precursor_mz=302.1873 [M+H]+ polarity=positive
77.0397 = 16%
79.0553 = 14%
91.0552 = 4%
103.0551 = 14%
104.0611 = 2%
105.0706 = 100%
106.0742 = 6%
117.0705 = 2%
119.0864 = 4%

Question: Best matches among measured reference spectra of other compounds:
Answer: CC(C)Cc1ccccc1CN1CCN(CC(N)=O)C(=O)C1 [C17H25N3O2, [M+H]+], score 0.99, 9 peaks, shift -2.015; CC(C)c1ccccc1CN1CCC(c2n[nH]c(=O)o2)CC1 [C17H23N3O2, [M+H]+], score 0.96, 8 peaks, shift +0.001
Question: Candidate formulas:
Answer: C10H23N9S (+1.0 ppm), C15H28NO3P (-2.2 ppm), C9H25ClFN7O (+2.4 ppm), C17H23N3O2 (+3.3 ppm), C10H20FN9O (+8.4 ppm); 16 CHNOPSFCl formulas within 10 ppm
Question: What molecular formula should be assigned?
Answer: C17H23N3O2
Question: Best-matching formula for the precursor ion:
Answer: C17H24N3O2+
Question: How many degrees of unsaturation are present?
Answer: 8
Question: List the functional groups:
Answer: urea; benzene ring
Question: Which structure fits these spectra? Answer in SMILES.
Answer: c1cccc(C)c1C(NC(=O)NCc1cc(C)no1)C(C)C
Question: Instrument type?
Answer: Bruker timsTOF Pro 2
Question: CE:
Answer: 60 eV
